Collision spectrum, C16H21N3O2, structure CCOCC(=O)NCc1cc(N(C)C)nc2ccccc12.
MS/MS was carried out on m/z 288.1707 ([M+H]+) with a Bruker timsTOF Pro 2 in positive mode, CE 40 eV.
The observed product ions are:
high, over 30%: m/z 185.1080 [C12H13N2+] 186.1158 [C12H14N2+] 200.1188 [C12H14N3+] 201.1261 212.1187 [C13H14N3+]
mid, 5 to 30%: m/z 142.0656 [C10H8N+] 156.0815 [C11H10N+] 157.0852 170.0845 [C11H10N2+] 173.1078 [C11H13N2+] 214.1345 [C13H16N3+] 288.1707 [C16H22N3O2+]
CCS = 171.4
